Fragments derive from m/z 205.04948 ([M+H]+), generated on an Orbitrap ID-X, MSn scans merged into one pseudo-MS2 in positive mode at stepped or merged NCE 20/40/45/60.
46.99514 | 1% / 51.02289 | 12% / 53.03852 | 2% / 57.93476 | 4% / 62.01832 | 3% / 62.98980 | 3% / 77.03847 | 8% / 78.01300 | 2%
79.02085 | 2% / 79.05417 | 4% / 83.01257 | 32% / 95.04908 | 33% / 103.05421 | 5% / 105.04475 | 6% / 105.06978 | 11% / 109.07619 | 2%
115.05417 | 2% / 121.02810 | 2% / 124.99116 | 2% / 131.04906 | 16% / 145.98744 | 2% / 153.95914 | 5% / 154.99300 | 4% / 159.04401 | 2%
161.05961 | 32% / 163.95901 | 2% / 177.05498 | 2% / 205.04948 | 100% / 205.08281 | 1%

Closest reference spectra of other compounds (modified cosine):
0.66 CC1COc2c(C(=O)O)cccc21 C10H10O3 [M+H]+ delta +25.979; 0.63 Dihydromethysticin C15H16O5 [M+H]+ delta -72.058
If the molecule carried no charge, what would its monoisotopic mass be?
204.0423
Empirical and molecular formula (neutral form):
C11H8O4
Which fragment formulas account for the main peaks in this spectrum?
161.05961 C10H9O2+, 131.04906 C9H7O+, 103.05421 C8H7+, 77.03847 C6H5+
Putative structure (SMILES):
Cc1c(C(=O)O)oc2ccccc2c1=O
